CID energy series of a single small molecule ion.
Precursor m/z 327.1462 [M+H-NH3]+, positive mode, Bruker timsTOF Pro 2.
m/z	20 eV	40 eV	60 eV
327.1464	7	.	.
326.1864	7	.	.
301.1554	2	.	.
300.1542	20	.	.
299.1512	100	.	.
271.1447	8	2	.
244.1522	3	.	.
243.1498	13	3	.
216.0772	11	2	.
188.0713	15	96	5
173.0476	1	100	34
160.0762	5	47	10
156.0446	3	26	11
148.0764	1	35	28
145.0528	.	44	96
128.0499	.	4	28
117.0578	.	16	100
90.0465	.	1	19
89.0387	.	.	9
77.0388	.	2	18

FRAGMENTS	299.1512 C16H19N4O2+, 216.0772 C11H10N3O2+, 145.0528 C7H5N4+, 90.0465 C7H6+, 77.0388 C6H5+
FORMULA	C17H21N5O3
SMILES	COc1ccc(-n2nnc(C(=O)N3CCCCC3C(N)=O)c2C)cc1
